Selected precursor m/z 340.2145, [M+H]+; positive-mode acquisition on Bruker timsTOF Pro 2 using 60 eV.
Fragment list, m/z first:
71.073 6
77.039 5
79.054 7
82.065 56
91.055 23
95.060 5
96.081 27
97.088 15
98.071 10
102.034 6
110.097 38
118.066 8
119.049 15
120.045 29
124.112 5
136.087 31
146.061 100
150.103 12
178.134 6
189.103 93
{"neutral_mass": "339.2059", "precursor_ion": "C19H26N5O+", "fragments": "189.103 C11H13N2O+, 146.061 C9H8NO+, 136.087 C7H10N3+, 110.097 C7H12N+, 82.065 C5H8N+", "formula": "C19H25N5O", "rdbe": "10", "smiles": "n1c(C)nc(C)n1CC1CCCN(CCOc2ccccc2C#N)C1"}
